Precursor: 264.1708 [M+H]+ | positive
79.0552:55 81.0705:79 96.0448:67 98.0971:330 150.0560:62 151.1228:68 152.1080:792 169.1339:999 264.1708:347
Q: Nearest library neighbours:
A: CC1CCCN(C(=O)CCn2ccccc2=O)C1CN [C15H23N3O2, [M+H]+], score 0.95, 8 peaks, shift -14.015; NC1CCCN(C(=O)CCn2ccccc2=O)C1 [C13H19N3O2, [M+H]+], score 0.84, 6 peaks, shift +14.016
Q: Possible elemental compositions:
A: C14H21N3O2 (+0.6 ppm), C7H21N9S (-2.0 ppm), C13H26ClNO2 (-6.4 ppm), C12H20F3N3 (+9.8 ppm); 8 CHNOPSFCl formulas within 10 ppm
Q: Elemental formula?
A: C14H21N3O2
Q: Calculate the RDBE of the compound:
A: 6
Q: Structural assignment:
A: NCC1CCCCN1C(=O)CCn1ccccc1=O
Q: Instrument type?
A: Bruker timsTOF Pro 2
Q: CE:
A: 20/40/60 eV combined
Q: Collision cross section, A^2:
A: 155.5
